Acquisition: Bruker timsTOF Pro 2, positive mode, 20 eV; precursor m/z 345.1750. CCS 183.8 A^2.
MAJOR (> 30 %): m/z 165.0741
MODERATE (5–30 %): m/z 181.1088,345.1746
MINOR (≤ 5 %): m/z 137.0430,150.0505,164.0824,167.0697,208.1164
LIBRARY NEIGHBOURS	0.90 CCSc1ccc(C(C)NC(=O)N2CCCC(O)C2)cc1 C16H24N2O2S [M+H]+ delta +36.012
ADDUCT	[M+H]+
CANDIDATE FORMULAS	C18H30ClO2P (+1.5 ppm), C18H24N4OS (+1.9 ppm), C20H22F2N2O (-6.7 ppm); 49 CHNOPSFCl formulas within 10 ppm
FORMULA	C18H24N4OS
SMILES	CSc1ccccc1CC(C)NC1CCN(c2cnn(C)c2)C1=O
